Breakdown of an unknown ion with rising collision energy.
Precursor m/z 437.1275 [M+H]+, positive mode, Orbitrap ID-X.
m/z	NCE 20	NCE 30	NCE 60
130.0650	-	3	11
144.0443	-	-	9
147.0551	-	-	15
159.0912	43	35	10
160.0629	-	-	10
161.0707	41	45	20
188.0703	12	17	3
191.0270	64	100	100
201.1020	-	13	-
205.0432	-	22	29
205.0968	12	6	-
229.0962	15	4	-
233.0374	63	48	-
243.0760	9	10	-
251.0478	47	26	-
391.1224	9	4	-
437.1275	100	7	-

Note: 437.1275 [C22H21N4O4S+] is the top peak at low CE, replaced by 191.0270 [C9H7N2OS+] once the energy is high.
Fragments	233.0374 C11H9N2O2S+; 205.0968 C11H13N2O2+; 205.0432 C10H9N2OS+; 201.1020 C12H13N2O+; 191.0270 C9H7N2OS+; 188.0703 C11H10NO2+; 159.0912 C10H11N2+; 147.0551 C8H7N2O+
Formula	C22H20N4O4S
Smiles	O=C(CCSc1nc(=O)c2ccccc2[nH]1)NC(Cc1c[nH]c2ccccc12)C(=O)O
